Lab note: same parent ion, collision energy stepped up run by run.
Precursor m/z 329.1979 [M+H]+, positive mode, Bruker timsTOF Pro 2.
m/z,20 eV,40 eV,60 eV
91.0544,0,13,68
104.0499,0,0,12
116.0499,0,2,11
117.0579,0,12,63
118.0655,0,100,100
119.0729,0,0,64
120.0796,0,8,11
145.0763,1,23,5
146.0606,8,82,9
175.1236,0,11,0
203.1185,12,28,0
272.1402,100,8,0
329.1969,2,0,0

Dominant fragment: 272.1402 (C15H18N3O2+) at low energy, 118.0655 (C8H8N+) at high energy.
Fragments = 272.1402 C15H18N3O2+, 203.1185 C12H15N2O+, 175.1236 C11H15N2+, 146.0606 C9H8NO+, 145.0763 C9H9N2+, 119.0729 C8H9N+, 118.0655 C8H8N+, 117.0579 C8H7N+
Formula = C18H24N4O2
Smiles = Cc1ccc(C(=O)NC2CC2)cc1NCc1nc(CC(C)C)no1
